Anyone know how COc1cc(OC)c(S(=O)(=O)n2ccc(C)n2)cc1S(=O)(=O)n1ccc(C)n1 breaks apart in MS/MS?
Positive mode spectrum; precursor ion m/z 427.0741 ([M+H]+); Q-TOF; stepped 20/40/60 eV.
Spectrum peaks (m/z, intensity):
strong (>30%): 345.0219 [C12H13N2O6S2+]
medium (5-30%): 427.0748 [C16H19N4O6S2+] 363.0322 297.0548 281.0599 [C12H13N2O4S+] 233.0928 205.0978 199.0066 [C8H7O4S+] 145.0765 92.0261 77.0394 [C6H5+] 75.0237
Collision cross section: 190.5
